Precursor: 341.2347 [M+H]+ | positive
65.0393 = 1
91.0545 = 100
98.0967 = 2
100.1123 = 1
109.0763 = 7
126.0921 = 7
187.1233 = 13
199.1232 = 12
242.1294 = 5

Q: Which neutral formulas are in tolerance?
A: C20H28N4O (+3.3 ppm), C15H34FN2O3P (-5.0 ppm), C14H33ClN4O3 (+9.7 ppm), C14H33FN4O2S (-10.0 ppm); 20 CHNOPSFCl formulas within 10 ppm
Q: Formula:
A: C20H28N4O
Q: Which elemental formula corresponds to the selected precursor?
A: C20H29N4O+
Q: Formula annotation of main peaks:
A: 199.1232 C13H15N2+, 187.1233 C12H15N2+, 91.0545 C7H7+
Q: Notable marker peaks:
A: 91.0545 = benzyl/tropylium
Q: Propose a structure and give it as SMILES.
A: Cc1nn(Cc2ccccc2)c(C)c1CNC(=O)N1CCCCCC1
Q: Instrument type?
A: Bruker timsTOF Pro 2
Q: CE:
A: 40 eV
Q: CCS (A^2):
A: 188.7
